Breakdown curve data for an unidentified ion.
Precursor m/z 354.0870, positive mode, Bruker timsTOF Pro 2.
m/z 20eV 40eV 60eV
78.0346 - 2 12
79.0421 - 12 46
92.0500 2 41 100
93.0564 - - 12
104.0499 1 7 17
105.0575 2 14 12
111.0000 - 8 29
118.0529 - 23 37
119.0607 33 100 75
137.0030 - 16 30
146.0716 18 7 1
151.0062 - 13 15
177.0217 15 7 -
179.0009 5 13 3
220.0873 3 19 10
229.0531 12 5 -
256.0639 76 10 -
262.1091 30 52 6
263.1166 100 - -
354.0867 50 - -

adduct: [M+H]+
fragments: 179.0009 C8H4ClN2O+, 177.0217 C9H6ClN2+, 151.0062 C7H4ClN2+, 119.0607 C7H7N2+, 118.0529 C7H6N2+, 111.0000 C6H4Cl+, 92.0500 C6H6N+, 79.0421 C5H5N+
formula: C16H12ClN7O
smiles: Clc1ccc(-c2noc(Cn3nnnc3Cc3ccccn3)n2)cc1
